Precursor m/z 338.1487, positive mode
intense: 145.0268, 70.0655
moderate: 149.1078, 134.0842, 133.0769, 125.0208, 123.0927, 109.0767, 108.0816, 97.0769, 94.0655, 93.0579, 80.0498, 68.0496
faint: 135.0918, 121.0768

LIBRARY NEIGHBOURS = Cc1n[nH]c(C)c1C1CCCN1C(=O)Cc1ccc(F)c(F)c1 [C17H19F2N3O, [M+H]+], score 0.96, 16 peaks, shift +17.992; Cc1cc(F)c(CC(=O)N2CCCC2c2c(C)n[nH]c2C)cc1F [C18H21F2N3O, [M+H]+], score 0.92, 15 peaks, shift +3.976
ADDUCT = [M+H]+
NEUTRAL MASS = 337.1402
CANDIDATE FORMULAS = C12H24N3O6P (+3.4 ppm), C17H18F3N3O (+3.6 ppm), C11H20FN5O6 (+4.9 ppm), C9H22F3N5O3S (+5.6 ppm), C8H22ClF2N7O3 (-7.9 ppm); 47 CHNOPSFCl formulas within 10 ppm
FORMULA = C17H18F3N3O
FRAGMENTS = 149.1078 C9H13N2+, 145.0268 C7H4F3+, 134.0842 C8H10N2+, 97.0769 C5H9N2+, 94.0655 C6H8N+, 80.0498 C5H6N+, 70.0655 C4H8N+, 68.0496 C4H6N+
SMILES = Cc1n[nH]c(C)c1C1CCCN1C(=O)Cc1cc(F)c(F)cc1F
NAME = 1-[2-(3,5-dimethyl-1H-pyrazol-4-yl)pyrrolidin-1-yl]-2-(2,4,5-trifluorophenyl)ethan-1-one
INSTRUMENT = Bruker timsTOF Pro 2
COLLISION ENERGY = 60 eV
CCS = 175.3
